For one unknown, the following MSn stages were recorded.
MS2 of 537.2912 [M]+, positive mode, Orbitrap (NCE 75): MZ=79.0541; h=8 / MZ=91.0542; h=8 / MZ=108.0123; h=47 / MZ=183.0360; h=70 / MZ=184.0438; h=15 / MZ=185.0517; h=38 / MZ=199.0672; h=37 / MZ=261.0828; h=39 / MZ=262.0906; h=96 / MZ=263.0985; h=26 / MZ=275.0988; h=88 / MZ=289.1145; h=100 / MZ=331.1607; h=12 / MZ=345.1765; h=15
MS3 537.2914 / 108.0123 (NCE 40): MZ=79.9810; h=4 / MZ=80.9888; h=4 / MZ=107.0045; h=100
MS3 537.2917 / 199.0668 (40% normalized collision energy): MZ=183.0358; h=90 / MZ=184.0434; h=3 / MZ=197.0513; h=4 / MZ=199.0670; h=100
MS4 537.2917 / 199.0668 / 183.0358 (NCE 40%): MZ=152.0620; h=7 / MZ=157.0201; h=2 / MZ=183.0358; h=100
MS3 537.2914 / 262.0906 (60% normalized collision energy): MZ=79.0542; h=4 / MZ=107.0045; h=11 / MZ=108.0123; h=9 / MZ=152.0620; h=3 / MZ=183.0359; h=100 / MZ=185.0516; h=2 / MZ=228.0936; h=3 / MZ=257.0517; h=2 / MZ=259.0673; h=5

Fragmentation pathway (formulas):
C36H42O2P+, minus C23H30O2 gives C13H12P+, minus CH4 gives C12H8P+
C36H42O2P+, minus C18H27O2 gives C18H15P+
formula	C36H42O2P+
name	SKQ-1 ion
smiles	CC1=C(C)C(=O)C(CCCCCCCCCC[P+](c2ccccc2)(c2ccccc2)c2ccccc2)=CC1=O
